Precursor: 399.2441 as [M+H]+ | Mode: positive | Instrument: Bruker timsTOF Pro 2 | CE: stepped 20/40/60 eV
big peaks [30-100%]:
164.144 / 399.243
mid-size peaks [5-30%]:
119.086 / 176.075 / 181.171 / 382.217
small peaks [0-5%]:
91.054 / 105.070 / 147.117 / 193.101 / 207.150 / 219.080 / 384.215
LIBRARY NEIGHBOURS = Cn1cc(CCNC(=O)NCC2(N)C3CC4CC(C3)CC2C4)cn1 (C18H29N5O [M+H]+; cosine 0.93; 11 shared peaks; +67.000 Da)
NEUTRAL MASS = 398.2352
FORMULA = C19H34N4O3S
PRECURSOR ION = C19H35N4O3S+
FRAGMENTS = 382.217 C19H32N3O3S+, 181.171 C11H21N2+, 176.075 C7H14NO2S+, 164.144 C11H18N+, 119.086 C9H11+
NEUTRAL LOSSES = H3N (ammonia) to 382.217
SMILES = CS(=O)(=O)N1CCC(CNC(=O)NCC2(N)C3CC4CC(C3)CC2C4)CC1
